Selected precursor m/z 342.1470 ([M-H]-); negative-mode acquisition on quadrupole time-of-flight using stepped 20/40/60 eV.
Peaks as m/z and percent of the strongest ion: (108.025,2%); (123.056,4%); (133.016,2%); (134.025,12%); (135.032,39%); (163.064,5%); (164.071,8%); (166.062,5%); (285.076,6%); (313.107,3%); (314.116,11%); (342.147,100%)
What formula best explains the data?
C18H21N3O4
Connectivity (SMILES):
CCOc1ccc2c(c1)C(NC(=O)c1cnc(CC)[nH]c1=O)CCO2
